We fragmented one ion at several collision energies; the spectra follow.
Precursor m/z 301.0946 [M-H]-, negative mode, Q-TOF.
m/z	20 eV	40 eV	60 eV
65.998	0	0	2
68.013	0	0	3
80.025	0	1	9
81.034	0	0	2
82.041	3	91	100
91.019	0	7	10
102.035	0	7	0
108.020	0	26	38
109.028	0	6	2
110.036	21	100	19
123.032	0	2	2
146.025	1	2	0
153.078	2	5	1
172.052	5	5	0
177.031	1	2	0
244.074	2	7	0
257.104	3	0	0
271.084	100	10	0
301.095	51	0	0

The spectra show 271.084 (C13H11N4O3-) as the strongest signal at low energy, with 82.041 (C3H4N3-) taking its place at high energy.
Which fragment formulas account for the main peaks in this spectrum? 271.084 C13H11N4O3-; 110.036 C4H4N3O-; 108.020 C4H2N3O-; 91.019 C6H3O-; 82.041 C3H4N3-. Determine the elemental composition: C14H14N4O4. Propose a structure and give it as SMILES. c1ccc(C(=O)N2CCOCC2c2nc[nH]n2)c2c1OCO2.
